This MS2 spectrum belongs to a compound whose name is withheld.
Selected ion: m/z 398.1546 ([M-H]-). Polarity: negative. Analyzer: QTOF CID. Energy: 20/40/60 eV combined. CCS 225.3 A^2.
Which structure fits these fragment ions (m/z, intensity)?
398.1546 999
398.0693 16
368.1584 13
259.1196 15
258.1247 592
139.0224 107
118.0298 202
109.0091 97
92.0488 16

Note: [M-H]- assumed; M = 398.1546 + 1.0073 = 399.1619 Da.
Accurate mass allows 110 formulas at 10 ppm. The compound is C21H25N3O3S (+0.5 ppm, 11 rings plus double bonds).
Fragment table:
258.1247 C14H16N3O2-, loss of C7H8OS
139.0224 C7H7OS-, loss of C14H17N3O2
118.0298 C7H4NO-, loss of C14H20N2O2S
Pieces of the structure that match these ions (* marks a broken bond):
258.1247 *C(=O)Nc1ccc(C(=O)NCCN2CCCC2)cc1
139.0224 *c1cc2c(s1)CCOC2
Formula C21H25N3O3S - structure O=C(NCCN1CCCC1)c1ccc(NC(=O)c2cc3c(s2)CCOC3)cc1.
